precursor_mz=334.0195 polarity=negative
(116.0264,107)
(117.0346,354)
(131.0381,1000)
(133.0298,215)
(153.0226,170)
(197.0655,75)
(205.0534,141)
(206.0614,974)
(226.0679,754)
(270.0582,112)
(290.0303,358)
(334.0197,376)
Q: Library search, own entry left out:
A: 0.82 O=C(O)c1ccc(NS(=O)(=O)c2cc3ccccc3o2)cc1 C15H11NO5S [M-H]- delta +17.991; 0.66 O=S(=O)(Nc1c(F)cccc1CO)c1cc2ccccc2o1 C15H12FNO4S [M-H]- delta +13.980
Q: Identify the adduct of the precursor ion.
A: [M-H]-
Q: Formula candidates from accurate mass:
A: C15H10FNO5S (+1.2 ppm), C14H9NO9 (-2.8 ppm), C11H4ClF2N9 (+6.4 ppm), C8H11Cl2N9S (+9.7 ppm); 98 CHNOPSFCl formulas within 10 ppm
Q: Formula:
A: C15H10FNO5S
Q: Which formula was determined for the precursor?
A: C15H9FNO5S-
Q: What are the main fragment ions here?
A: 290.0303 C14H9FNO3S-; 117.0346 C8H5O-; 116.0264 C8H4O-
Q: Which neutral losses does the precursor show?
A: CO2 (carbon dioxide) to 290.0303
Q: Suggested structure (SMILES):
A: O=C(O)c1ccc(NS(=O)(=O)c2cc3ccccc3o2)c(F)c1
Q: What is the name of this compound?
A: 4-(1-benzofuran-2-sulfonamido)-3-fluorobenzoic acid
Q: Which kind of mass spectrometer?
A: Bruker timsTOF Pro 2
Q: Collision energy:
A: 40 eV
Q: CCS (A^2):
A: 172.7
